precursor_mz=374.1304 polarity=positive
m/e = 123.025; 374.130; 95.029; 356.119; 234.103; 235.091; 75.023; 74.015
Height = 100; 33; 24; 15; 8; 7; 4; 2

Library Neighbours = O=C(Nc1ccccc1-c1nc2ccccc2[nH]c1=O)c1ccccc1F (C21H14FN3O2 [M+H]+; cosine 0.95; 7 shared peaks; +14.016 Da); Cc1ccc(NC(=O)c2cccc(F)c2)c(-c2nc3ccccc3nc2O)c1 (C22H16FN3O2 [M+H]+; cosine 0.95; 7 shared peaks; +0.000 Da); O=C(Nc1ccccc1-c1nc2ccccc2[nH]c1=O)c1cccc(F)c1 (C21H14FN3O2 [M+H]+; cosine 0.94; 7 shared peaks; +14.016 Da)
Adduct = [M+H]+
Neutral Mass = 373.1227
Formula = C22H16FN3O2
Fragments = 356.119 C22H15FN3O+, 123.025 C7H4FO+, 95.029 C6H4F+
Neutral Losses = H2O (water) to 356.119
Smiles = c1cc(-c2nc3ccccc3nc2O)c(NC(=O)c2ccccc2F)cc1C
Instrument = Bruker timsTOF Pro 2
Collision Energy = 20/40/60 eV combined
Ccs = 186.1
